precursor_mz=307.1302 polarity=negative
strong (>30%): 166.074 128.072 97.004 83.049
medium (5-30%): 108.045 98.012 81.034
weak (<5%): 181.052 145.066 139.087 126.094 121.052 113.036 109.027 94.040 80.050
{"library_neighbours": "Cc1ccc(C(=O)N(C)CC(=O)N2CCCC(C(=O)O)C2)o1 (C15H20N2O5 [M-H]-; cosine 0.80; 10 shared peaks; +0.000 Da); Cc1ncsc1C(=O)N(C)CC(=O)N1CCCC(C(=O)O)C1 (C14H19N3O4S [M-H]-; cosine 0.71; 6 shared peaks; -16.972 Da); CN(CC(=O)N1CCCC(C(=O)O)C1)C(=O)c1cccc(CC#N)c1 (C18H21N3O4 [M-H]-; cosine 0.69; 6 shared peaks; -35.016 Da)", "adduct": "[M-H]-", "formula": "C15H20N2O5", "precursor_ion": "C15H19N2O5-", "smiles": "Cc1ccoc1C(=O)N(C)CC(=O)N1CCCC(C(=O)O)C1", "instrument": "Bruker timsTOF Pro 2", "collision_energy": "60 eV", "ccs": "193.4"}
